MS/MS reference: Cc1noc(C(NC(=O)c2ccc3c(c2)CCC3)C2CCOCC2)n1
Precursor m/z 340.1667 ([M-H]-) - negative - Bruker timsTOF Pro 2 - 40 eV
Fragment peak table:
strong (>30%): 160.077 [C10H10NO-] 189.067 [C10H9N2O2-] 340.170 [C19H22N3O3-]
medium (5-30%): 110.048 [C5H6N2O-] 122.097 132.045 [C8H6NO-] 208.113 [C15H14N-]
Ion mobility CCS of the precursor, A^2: 194.7
